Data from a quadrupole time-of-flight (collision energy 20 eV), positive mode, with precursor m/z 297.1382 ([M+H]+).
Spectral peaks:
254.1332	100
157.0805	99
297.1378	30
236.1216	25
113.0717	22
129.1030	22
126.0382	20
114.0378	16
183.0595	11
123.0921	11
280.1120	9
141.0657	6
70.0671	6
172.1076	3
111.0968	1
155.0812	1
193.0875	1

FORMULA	C13H20N4O2S
SMILES	Cc1cnc(CCN(C)C(=O)C2CCCN2C(N)=O)s1
